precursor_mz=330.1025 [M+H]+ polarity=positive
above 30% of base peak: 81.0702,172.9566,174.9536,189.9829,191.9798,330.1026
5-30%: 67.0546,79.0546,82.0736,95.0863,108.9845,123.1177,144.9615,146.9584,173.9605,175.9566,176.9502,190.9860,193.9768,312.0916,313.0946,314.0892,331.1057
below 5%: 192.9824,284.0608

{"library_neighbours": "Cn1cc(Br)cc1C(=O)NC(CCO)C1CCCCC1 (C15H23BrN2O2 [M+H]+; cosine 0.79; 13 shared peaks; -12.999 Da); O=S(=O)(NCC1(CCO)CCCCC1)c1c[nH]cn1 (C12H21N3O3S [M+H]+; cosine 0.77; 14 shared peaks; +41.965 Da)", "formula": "C16H21Cl2NO2", "smiles": "O=C(NC(CCO)C1CCCCC1)c1ccc(Cl)cc1Cl", "instrument": "Bruker timsTOF Pro 2", "collision_energy": "20/40/60 eV combined", "ccs": "175.6"}
